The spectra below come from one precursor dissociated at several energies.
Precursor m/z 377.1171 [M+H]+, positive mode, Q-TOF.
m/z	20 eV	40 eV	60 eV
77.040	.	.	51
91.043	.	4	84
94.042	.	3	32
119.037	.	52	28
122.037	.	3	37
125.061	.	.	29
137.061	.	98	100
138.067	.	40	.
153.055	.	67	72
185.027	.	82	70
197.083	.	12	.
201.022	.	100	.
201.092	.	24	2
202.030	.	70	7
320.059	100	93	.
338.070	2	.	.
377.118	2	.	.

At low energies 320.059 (C15H14NO5S+) dominates the spectrum; 137.061 (C8H9O2+) does so at high energies.
fragments: 320.059 C15H14NO5S+; 201.022 C8H9O4S+; 185.027 C8H9O3S+; 137.061 C8H9O2+; 125.061 C7H9O2+; 122.037 C7H6O2+; 119.037 C7H5NO+; 94.042 C6H6O+
formula: C18H20N2O5S
smiles: O=S(=O)(Nc1cccc(C(=O)NC2CC2)c1)c1ccc(OC)c(OC)c1
